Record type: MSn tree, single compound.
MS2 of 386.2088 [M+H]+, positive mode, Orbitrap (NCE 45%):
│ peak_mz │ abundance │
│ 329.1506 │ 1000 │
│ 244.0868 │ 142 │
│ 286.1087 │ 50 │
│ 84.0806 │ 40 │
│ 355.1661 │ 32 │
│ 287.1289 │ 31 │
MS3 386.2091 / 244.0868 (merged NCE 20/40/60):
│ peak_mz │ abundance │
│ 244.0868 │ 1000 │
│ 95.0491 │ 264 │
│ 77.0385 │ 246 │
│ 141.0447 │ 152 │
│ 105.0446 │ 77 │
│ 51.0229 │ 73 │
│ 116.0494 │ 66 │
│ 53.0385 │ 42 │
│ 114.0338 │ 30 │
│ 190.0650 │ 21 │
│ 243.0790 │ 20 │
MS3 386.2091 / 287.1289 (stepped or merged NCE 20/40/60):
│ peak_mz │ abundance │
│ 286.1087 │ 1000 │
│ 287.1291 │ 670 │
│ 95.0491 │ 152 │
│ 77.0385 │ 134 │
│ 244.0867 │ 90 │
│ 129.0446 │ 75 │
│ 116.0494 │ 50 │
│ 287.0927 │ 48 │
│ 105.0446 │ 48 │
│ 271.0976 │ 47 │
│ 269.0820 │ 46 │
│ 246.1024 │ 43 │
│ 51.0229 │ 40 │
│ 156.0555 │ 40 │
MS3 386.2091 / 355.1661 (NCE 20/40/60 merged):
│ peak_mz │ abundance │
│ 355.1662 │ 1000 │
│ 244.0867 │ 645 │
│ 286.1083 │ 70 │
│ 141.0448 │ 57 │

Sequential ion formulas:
C22H24N7+, minus CH5N gives C21H19N6+
Formula	C22H23N7
Smiles	CN1CCN(c2nc(Nc3ccccc3)c3cnn(-c4ccccc4)c3n2)CC1
